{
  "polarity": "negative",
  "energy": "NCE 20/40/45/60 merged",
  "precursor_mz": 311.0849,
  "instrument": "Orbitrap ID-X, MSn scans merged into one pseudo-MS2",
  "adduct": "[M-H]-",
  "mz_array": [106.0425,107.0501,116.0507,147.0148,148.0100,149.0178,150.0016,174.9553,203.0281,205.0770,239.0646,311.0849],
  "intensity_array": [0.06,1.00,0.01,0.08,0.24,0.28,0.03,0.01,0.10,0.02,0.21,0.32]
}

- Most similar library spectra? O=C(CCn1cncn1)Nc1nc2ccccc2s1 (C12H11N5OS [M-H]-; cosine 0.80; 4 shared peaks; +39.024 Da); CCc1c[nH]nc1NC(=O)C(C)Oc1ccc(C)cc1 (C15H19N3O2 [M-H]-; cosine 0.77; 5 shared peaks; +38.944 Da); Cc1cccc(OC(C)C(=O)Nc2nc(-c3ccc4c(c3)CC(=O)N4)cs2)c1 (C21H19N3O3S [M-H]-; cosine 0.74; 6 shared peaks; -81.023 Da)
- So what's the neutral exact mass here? 312.0932
- Formula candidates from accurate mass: C10H13FN8OS (+1.5 ppm), C9H15ClF2N6O2 (+2.8 ppm), C17H16N2O2S (-3.4 ppm); 29 CHNOPSFCl formulas within 5 ppm
- Identify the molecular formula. C17H16N2O2S
- Exercise: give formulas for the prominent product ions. 239.0646 C14H11N2S-; 203.0281 C10H7N2OS-; 149.0178 C7H5N2S-; 148.0100 C7H4N2S-; 107.0501 C7H7O-
- What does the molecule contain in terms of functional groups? amide, benzene ring, thiazole
- 2D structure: c1cccc2sc(NC(=O)C(C)Oc3ccccc3C)nc12
